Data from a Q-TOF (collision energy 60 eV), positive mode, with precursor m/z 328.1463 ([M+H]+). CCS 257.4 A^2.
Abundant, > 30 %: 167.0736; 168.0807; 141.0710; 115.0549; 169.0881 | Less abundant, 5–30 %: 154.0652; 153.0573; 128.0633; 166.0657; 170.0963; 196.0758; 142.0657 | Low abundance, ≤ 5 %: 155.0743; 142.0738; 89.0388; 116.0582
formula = C18H18FN3O2
smiles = Cc1cccc(-c2cncc(C(=O)N3CC(F)CC3C(N)=O)c2)c1
